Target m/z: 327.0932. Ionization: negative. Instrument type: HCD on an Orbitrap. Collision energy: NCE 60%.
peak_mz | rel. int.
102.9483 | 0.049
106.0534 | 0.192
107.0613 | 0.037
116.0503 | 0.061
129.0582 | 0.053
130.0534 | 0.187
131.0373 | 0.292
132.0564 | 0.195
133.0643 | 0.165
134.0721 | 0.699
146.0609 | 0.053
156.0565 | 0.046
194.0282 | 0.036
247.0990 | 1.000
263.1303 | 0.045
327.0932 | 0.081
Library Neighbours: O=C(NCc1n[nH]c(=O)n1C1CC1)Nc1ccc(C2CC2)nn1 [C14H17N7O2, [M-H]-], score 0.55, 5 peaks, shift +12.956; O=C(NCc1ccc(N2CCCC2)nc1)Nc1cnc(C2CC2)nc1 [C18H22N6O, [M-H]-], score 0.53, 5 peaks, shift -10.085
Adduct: [M-H]-
Candidate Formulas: C13H17FN4O3S (-0.2 ppm), C9H16N10S2 (+1.2 ppm), C12H24O6S2 (-2.9 ppm), C16H16N4O2S (+3.3 ppm), C8H21ClN8S2 (-4.4 ppm); 34 CHNOPSFCl formulas within 5 ppm
Formula: C16H16N4O2S
Fragments: 134.0721 C7H8N3-; 132.0564 C7H6N3-; 106.0534 C6H6N2-
Groups: sulfonamide, benzene ring, indole, pyrimidine
Smiles: c1nc(C2CC2)ncc1NS(=O)(=O)c1cccc2ccn(C)c12
